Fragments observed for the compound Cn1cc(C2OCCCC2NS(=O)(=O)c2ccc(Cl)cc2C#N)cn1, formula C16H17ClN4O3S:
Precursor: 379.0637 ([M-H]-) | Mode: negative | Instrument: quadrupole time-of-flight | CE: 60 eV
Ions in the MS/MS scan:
strong (>30%): 135.996 151.007
medium (5-30%): 81.046 115.030 151.992
weak (<5%): 100.018 116.014 126.011 139.031 150.012 175.007 177.024 214.969
CCS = 181.0
